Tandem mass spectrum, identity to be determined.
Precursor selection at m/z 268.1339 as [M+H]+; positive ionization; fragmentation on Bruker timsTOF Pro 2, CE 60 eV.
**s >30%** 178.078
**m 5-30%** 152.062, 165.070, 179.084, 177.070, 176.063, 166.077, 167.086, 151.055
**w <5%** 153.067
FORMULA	C17H17NO2
GROUPS	amide; alcohol; benzene ring
SMILES	CC(O)C(=O)N1Cc2ccccc2-c2ccccc2C1
